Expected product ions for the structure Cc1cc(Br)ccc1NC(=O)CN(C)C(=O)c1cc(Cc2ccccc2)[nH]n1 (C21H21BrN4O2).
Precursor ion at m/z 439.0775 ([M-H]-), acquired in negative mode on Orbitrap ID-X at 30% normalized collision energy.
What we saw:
(78.9185,6)|(183.9764,24)|(239.0699,15)|(254.0932,100)
